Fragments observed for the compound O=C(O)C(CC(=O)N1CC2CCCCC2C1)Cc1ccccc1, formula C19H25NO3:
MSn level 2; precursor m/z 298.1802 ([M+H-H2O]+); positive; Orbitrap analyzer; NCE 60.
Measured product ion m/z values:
67.0539 (rel. 81) [C5H7+]
91.0538 (rel. 24) [C7H7+]
95.0852 (rel. 19) [C7H11+]
109.1008 (rel. 65) [C8H13+]
117.0695 (rel. 91) [C9H9+]
126.1273 (rel. 45) [C8H16N+]
145.0644 (rel. 100) [C10H9O+]
